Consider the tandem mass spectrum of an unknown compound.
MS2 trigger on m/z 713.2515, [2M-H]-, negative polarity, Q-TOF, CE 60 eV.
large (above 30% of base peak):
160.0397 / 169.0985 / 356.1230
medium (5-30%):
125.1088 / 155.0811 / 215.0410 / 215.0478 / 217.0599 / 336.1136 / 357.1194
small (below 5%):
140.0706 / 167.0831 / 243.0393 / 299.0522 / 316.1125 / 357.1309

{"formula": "C16H18F3N3O3", "smiles": "CC(C)CC1NC(=O)N(CC(=O)Nc2ccc(C(F)(F)F)cc2)C1=O"}
